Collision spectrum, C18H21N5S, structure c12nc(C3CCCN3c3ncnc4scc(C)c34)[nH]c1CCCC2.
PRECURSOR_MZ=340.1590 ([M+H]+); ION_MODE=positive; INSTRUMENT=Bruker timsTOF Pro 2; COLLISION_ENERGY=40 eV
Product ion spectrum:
mz:147.092, int:6, ion:C9H11N2+
mz:160.100, int:3, ion:C10H12N2+
mz:166.044, int:3, ion:C7H8N3S+
mz:175.123, int:100, ion:C11H15N2+
mz:218.075, int:7, ion:C11H12N3S+
CCS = 183.3
